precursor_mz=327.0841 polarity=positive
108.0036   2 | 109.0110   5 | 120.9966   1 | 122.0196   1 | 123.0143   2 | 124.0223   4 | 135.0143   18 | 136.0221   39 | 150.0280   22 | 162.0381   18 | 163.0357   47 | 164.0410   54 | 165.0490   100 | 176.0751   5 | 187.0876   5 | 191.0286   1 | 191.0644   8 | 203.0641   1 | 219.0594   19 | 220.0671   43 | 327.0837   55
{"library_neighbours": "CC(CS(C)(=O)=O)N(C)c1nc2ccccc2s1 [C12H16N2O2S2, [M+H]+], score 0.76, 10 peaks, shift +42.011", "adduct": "[M+H]+", "neutral_mass": "326.0759", "formula": "C14H18N2O3S2", "precursor_ion": "C14H19N2O3S2+", "smiles": "CCCS(=O)(=O)C(C)C(=O)N(C)c1nc2ccccc2s1", "instrument": "Bruker timsTOF Pro 2", "collision_energy": "20/40/60 eV combined", "ccs": "171.6"}
